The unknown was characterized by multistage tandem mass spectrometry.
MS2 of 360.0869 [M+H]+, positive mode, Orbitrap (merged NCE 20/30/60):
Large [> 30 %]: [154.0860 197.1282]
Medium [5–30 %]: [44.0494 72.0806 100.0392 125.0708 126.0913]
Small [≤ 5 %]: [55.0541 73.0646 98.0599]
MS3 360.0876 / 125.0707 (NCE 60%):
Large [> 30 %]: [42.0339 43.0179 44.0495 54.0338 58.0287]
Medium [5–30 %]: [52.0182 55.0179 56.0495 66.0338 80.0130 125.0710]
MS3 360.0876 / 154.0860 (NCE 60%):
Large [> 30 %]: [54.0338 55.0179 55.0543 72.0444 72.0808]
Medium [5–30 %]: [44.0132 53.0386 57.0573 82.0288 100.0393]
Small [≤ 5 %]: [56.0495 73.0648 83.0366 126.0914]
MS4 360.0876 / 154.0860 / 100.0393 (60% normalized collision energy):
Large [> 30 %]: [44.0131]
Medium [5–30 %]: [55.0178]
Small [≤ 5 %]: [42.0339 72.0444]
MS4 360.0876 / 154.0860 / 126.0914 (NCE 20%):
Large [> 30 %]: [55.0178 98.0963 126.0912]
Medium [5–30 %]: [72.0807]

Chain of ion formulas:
C15H20Cl2N3O3+, minus C9H11Cl2NO2 gives C6H9N2O+
C15H20Cl2N3O3+, minus C7H8Cl2N2O gives C8H12NO2+, minus C4H6 gives C4H6NO2+
C15H20Cl2N3O3+, minus C7H8Cl2N2O gives C8H12NO2+, minus CO gives C7H12NO+
1. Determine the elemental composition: C15H19Cl2N3O3
2. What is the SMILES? CN1CC(C(=O)NC(C)(C)COc2ncc(Cl)cc2Cl)CC1=O
